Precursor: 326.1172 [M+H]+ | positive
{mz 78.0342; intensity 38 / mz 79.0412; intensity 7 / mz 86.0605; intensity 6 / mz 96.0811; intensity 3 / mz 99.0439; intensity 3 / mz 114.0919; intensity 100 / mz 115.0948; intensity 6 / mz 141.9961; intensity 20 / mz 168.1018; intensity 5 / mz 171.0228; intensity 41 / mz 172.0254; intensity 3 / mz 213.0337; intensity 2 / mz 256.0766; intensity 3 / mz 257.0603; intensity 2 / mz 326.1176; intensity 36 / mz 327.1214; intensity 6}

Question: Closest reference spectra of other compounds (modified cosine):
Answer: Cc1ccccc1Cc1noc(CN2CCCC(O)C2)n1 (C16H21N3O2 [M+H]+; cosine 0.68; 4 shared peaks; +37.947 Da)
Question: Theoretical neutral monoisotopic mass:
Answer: 325.1096
Question: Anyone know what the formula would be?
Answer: C14H19N3O4S
Question: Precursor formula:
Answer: C14H20N3O4S+
Question: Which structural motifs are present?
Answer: amide; sulfonamide; pyridine; morpholine
Question: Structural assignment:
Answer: O=C(CCNS(=O)(=O)c1cccnc1)N1CCOCC12CC2
Question: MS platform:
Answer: Bruker timsTOF Pro 2
Question: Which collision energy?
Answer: 20/40/60 eV combined
Question: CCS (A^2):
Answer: 174.6
